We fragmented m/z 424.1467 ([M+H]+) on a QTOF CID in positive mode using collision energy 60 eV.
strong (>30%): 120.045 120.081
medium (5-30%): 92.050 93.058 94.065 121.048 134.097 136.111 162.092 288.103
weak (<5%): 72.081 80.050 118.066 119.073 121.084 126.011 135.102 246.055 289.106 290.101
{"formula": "C20H26ClN3O3S", "smiles": "CCN(CC)S(=O)(=O)c1cc(NC(=O)C(c2ccncc2)C(C)C)ccc1Cl"}
